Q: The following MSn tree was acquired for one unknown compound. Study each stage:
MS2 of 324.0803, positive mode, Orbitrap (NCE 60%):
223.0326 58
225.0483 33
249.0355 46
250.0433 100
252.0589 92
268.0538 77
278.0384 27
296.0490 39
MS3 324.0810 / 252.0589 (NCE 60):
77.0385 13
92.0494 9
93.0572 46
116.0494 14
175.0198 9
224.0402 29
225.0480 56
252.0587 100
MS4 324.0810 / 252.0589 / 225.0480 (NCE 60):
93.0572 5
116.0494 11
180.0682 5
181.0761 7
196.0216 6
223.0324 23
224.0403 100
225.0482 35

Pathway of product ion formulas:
C17H14N3O2S+, minus C3H4O2 gives C14H10N3S+, minus CHN gives C13H9N2S+
Adduct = [M+H]+
Formula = C17H13N3O2S
Smiles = O=C(OCC)c1sc2nccc3c2c1N=CN3c1ccccc1
